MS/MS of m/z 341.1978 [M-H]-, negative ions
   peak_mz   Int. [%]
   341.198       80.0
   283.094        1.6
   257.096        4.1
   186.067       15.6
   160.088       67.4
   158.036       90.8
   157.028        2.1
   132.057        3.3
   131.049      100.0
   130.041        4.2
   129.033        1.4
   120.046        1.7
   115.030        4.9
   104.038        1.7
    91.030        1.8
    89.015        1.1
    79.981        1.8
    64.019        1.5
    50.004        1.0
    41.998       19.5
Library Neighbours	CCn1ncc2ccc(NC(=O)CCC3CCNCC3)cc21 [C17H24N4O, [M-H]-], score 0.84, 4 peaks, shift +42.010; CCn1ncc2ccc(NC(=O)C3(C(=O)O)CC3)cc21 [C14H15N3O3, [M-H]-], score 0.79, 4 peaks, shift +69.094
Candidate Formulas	C19H34OS2 (-0.1 ppm), C15H31FO7 (-0.9 ppm), C19H26N4O2 (-1.5 ppm), C16H27FN4O3 (-4.8 ppm), C13H31ClN4O4 (+4.9 ppm); 19 CHNOPSFCl formulas within 5 ppm
Formula	C19H26N4O2
Fragments	186.067 C10H8N3O-, 160.088 C9H10N3-, 158.036 C8H4N3O-, 132.057 C7H6N3-, 131.049 C7H5N3-, 130.041 C7H4N3-, 115.030 C7H3N2-, 41.998 CNO-
Diagnostic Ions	41.998 = cyanate
Smiles	CCn1ncc2ccc(NC(=O)N3CCCC3C3CCOCC3)cc21
Instrument	Orbitrap ID-X, MSn scans merged into one pseudo-MS2
Collision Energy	stepped or merged NCE 20/40/45/60
